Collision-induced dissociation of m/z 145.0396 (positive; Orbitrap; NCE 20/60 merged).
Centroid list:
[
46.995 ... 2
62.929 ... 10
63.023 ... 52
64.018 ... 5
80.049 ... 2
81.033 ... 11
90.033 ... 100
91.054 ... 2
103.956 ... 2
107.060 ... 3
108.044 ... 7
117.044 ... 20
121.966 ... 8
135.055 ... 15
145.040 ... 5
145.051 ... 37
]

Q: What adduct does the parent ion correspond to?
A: [M+H-H2O]+
Q: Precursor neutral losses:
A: CO (carbon monoxide) to 117.044
Q: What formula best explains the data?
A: C8H6N2O2
Q: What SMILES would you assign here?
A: O=C(O)c1cccc2[nH]cnc12
